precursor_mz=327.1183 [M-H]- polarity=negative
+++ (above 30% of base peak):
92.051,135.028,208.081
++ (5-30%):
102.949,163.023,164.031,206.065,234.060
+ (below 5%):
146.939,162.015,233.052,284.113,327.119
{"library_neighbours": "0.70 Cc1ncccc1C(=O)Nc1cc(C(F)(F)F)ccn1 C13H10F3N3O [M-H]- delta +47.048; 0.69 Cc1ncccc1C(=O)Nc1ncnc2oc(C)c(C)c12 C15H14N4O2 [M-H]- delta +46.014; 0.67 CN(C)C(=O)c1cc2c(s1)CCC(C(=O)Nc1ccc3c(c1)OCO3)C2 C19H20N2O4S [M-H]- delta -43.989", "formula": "C18H20N2O2S", "rdbe": "10", "smiles": "CN(C)C(=O)c1cc2c(s1)CCC(C(=O)Nc1ccccc1)C2", "name": "N2,N2-DIMETHYL-N5-PHENYL-4,5,6,7-TETRAHYDRO-1-BENZOTHIOPHENE-2,5-DICARBOXAMIDE", "instrument": "Orbitrap ID-X", "collision_energy": "45% (normalized)"}
